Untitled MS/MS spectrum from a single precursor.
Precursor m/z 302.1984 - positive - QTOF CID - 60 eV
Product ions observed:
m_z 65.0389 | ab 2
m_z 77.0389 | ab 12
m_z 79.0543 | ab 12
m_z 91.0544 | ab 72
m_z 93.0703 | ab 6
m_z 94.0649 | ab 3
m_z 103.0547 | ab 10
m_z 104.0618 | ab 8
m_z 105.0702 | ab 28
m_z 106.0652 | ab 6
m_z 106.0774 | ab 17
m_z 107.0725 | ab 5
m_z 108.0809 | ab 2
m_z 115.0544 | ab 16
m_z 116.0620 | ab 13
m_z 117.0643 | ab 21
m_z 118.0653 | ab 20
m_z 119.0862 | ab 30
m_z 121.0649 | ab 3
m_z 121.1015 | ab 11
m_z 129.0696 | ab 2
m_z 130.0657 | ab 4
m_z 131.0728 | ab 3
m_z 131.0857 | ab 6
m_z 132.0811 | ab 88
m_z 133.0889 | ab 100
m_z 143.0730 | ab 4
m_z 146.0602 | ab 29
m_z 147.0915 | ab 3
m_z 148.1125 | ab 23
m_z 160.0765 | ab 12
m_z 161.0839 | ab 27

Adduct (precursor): [M+H]+. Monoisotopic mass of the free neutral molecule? 301.1903. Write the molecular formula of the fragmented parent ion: C16H24N5O+. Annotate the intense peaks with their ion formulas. 133.0889 C9H11N+, 132.0811 C9H10N+, 119.0862 C9H11+. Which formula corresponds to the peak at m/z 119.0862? C9H11+. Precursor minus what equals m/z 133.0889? C7H13N4O. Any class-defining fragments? 77.0389 = phenyl. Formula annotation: C16H23N5O. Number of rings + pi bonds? 8. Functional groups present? amide; benzene ring. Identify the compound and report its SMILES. Cc1cc(C)c(NC(=O)Cn2nnnc2C(C)(C)C)c(C)c1.
